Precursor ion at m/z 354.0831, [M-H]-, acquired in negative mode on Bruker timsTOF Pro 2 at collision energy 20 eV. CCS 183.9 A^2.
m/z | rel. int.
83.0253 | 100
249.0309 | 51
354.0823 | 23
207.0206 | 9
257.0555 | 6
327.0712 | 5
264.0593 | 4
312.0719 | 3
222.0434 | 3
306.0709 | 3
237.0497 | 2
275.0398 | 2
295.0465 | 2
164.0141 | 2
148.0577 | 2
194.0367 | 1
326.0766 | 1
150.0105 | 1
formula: C16H16ClF2N3O2
smiles: Cc1nc(C(NC(=O)C2CCC(F)(F)C2)c2ccc(Cl)cc2)no1
